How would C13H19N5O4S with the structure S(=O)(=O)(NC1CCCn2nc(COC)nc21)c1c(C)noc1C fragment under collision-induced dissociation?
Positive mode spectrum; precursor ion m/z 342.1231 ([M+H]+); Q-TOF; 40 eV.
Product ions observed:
mz,intensity,formula
109.076,467,
135.080,144,
136.087,460,C7H10N3+
149.083,314,C7H9N4+
150.090,999,
166.098,248,C8H12N3O+
310.097,137,C12H16N5O3S+
Collision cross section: 175.3
